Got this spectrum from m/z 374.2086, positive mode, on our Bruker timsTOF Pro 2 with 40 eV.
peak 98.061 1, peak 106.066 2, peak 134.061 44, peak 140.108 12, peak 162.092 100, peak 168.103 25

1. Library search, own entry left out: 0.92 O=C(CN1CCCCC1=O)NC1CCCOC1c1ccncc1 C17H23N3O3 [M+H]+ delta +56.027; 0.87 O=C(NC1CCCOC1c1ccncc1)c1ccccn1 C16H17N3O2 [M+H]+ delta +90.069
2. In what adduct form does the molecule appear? [M+H]+
3. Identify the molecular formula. C20H27N3O4
4. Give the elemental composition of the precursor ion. C20H28N3O4+
5. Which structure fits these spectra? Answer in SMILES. O=C(NC1CCCOC1c1ccncc1)C1CCC(C(=O)N2CCCC2)O1
6. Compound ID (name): (2S,5R)-N-[(2R,3S)-2-(pyridin-4-yl)oxan-3-yl]-5-(pyrrolidine-1-carbonyl)oxolane-2-carboxamide
